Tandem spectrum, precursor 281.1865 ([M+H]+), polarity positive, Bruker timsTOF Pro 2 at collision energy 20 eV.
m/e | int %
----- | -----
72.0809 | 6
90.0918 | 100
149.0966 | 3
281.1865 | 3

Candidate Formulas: C15H24N2O3 (+1.9 ppm), C10H25ClN6O (+4.9 ppm), C13H21FN6 (-7.0 ppm), C8H21FN8O2 (+7.4 ppm), C15H27ClF2 (+8.2 ppm); 12 CHNOPSFCl formulas within 10 ppm
Formula: C15H24N2O3
Smiles: CC(C)Oc1cccc(CNC(=O)N(C)C(C)CO)c1
